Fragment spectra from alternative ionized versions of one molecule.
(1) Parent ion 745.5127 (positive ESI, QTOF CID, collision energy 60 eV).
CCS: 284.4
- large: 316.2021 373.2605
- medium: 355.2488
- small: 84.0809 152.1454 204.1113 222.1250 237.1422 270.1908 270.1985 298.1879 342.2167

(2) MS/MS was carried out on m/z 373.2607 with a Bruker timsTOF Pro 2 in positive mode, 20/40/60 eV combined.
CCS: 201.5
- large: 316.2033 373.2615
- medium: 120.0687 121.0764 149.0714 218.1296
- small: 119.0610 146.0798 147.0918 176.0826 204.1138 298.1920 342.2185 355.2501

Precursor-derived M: 372.2527 from 745.5127 as [2M+H]+; 372.2534 from 373.2607 as [M+H]+.
{"formula": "C21H32N4O2", "fragments": "from the [2M+H]+ precursor, 373.2605 C21H33N4O2+, 355.2488 C21H31N4O+, 342.2167 C20H28N3O2+, 316.2021 C18H26N3O2+, 84.0809 C5H10N+", "smiles": "CN1CCN(c2cc(C(=O)N3CC(C)(C)OC4(CCCC4)C3)ccn2)CC1"}
